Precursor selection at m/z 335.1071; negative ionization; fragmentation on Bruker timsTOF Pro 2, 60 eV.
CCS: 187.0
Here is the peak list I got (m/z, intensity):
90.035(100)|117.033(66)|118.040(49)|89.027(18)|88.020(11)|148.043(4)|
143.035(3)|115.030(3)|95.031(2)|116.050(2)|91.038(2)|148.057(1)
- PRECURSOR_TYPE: [M-H]-
- From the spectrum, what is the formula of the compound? C17H13FN6O
- Moieties: amide; benzene ring; pyrazole; aryl fluoride
- Annotation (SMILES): Cc1c(NC(=O)c2ccc3[nH]nnc3c2)cnn1-c1ccccc1F
